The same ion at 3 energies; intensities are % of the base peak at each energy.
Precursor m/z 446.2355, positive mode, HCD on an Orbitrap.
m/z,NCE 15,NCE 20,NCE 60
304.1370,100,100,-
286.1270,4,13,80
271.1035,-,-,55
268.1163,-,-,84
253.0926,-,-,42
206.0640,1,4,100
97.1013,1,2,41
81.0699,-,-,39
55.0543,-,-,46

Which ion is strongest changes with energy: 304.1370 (C17H22NO2S+) at the low end, 206.0640 (C11H12NOS+) at the high end.
What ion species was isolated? [M+H]+. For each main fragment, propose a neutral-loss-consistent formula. 304.1370 C17H22NO2S+; 286.1270 C17H20NOS+; 271.1035 C16H17NOS+; 268.1163 C17H18NS+; 253.0926 C16H15NS+; 206.0640 C11H12NOS+; 97.1013 C7H13+; 81.0699 C6H9+. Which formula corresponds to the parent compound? C25H35NO4S. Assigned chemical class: Organoheterocyclic compounds > Thiophenes > Thiophene carboxylic acids and derivatives. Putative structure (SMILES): CC1CCC(C(=O)N(c2cc(C#CC(C)(C)C)sc2C(=O)O)C2CCC(O)CC2)CC1. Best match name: Lomibuvir.
